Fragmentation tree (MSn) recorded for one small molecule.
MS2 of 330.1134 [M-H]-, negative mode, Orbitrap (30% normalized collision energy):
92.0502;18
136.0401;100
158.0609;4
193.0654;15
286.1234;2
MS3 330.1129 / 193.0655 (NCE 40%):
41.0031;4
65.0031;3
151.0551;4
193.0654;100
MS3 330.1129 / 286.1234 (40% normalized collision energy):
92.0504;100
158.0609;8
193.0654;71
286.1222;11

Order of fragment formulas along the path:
C21H16NO3-, minus C7H7NO2 gives C14H9O-
C21H16NO3-, minus CO2 gives C20H16NO-
Assigned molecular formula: C21H17NO3
Assigned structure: CC(=CC(=O)Nc1ccccc1C(=O)O)c1ccc2ccccc2c1
